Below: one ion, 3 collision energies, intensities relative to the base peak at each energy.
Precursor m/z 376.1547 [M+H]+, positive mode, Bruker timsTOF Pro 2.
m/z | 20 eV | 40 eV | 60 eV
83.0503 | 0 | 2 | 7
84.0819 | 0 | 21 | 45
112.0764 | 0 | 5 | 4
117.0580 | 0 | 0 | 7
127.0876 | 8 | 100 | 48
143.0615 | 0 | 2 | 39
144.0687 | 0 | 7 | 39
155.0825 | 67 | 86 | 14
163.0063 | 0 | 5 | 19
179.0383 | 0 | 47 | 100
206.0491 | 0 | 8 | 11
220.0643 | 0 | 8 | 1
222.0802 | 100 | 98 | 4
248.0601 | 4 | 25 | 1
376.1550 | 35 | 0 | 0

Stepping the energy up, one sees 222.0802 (C11H13ClN3+) lose its lead to 179.0383 (C9H8ClN2+).
Question: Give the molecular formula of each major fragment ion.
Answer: 248.0601 C12H11ClN3O+; 222.0802 C11H13ClN3+; 206.0491 C10H9ClN3+; 179.0383 C9H8ClN2+; 163.0063 C8H4ClN2+; 155.0825 C7H11N2O2+; 144.0687 C9H8N2+; 127.0876 C6H11N2O+
Question: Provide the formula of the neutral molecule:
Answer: C18H22ClN5O2
Question: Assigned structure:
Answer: CC1CCNC(=O)C1NC(=O)N1CCN(c2ccc(C#N)cc2Cl)CC1
